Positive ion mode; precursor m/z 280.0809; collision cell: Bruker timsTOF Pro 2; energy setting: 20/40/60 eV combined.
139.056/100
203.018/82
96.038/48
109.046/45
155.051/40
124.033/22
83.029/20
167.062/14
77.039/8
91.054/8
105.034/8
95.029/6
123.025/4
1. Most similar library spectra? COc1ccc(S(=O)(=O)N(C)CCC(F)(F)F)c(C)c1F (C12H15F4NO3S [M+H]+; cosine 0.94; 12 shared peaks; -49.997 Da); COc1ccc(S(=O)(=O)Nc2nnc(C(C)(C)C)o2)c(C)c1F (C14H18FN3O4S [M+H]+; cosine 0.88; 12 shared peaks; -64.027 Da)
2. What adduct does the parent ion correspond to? [M+H]+
3. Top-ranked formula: C11H15F2NO3S
4. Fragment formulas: 203.018 C8H8FO3S+, 105.034 C7H5O+, 95.029 C6H4F+, 91.054 C7H7+, 77.039 C6H5+
5. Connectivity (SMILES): COc1ccc(S(=O)(=O)NCCCF)c(C)c1F
